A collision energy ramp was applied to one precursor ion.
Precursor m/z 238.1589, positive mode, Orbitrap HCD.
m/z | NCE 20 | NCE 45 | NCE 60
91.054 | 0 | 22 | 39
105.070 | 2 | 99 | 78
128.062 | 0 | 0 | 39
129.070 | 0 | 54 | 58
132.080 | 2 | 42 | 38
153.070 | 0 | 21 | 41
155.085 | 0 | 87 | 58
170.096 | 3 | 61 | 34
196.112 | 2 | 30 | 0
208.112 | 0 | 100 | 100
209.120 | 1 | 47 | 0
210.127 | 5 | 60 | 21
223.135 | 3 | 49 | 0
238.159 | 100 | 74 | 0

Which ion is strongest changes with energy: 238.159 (C17H20N+) at the low end, 208.112 (C15H14N+) at the high end.
1. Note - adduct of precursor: [M+H-H2O]+
2. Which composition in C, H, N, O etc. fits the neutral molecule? C17H21NO
3. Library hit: UNII-3I7Q54OZV9
4. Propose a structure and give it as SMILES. Cc1cccc(C#CC2(O)CCCC3NCCC32)c1
